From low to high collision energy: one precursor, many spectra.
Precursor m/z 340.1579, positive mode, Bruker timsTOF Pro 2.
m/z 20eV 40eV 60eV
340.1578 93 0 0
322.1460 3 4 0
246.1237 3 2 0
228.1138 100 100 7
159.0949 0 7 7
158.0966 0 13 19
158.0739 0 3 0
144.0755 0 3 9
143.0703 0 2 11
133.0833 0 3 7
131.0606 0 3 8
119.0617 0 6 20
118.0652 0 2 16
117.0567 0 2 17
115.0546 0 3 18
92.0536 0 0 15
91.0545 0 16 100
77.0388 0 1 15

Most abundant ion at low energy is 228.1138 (C13H14N3O+); at high energy it is 91.0545 (C7H7+).
adduct	[M+H]+
formula	C18H18FN5O
smiles	Cc1nc(C(=O)Nc2ccc(F)nc2)nn1-c1ccccc1C(C)C
